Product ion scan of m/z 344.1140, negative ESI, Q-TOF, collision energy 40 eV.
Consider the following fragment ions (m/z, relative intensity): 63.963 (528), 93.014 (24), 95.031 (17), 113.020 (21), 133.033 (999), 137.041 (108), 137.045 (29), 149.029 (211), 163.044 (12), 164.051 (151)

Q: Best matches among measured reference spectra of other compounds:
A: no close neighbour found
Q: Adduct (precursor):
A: [M-H]-
Q: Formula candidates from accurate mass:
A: C16H21F2NO3S (+0.7 ppm), C10H22F2N5O2PS (+3.7 ppm), C13H23Cl2F2N3O (+7.7 ppm), C14H20F5NOS (+7.8 ppm), C9H22ClFN7O2P (-9.4 ppm); 67 CHNOPSFCl formulas within 10 ppm
Q: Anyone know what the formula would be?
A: C16H21F2NO3S
Q: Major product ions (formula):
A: 149.029 C5H9O3S-; 133.033 C5H9O2S-; 63.963 O2S-
Q: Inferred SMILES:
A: CC(NC(=O)CCS(=O)(=O)C1CCCC1)c1ccc(F)cc1F
Q: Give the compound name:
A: 3-(cyclopentanesulfonyl)-N-[1-(2,4-difluorophenyl)ethyl]propanamide
